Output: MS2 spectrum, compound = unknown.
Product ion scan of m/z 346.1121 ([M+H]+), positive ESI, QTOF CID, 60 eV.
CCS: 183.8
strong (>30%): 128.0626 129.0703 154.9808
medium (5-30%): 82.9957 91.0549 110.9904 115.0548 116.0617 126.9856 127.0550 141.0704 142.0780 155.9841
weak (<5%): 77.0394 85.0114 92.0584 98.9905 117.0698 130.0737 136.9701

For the [M+H]+ case the neutral comes to 346.1121 - 1.0073 = 345.1048 Da.
71 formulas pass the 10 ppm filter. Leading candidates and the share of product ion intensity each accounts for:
C15H20FNO5S +0.6 ppm, 97%
C18H19NO4S +3.9 ppm, 97%
C16H21F2NOS2 +4.5 ppm, 96%
Parsimony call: C18H19NO4S (+3.9 ppm, RDBE 10) beats C15H20FNO5S, which covers the fragments equally but needs more heteroatom kinds.
Top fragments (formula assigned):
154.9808 C6H3O3S+, loss of C12H17NO
129.0703 C10H9+, loss of C8H11NO4S
128.0626 C10H8+, loss of C8H12NO4S
115.0548 C9H7+, loss of C9H13NO4S
91.0549 C7H7+, loss of C11H13NO4S; benzyl/tropylium
Explained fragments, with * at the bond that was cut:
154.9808 *C(=O)c1csc(C(=O)O)c1
129.0703 *C1(*)CCC1c1ccccc1
128.0626 *C1(*)CCC1c1ccccc1
115.0548 *CCC(*)c1ccccc1
The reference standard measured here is rac-4-({[(1R,2R)-1-(hydroxymethyl)-2-phenylcyclobutyl]methyl}carbamoyl)thiophene-2-carboxylic acid, C18H19NO4S, O=C(NCC1(CO)CCC1c1ccccc1)c1csc(C(=O)O)c1.
A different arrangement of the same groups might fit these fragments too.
